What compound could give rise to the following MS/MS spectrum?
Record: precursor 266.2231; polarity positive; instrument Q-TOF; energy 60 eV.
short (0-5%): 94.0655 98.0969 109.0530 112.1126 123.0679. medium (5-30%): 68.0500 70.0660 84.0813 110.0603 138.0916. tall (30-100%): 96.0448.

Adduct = [M+H]+
Diagnostic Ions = 84.0813 = tetrahydropyridinium (piperidine type)
Formula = C15H27N3O
Smiles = CCCc1nc(C)c(CN2CCCCC2CCN)o1
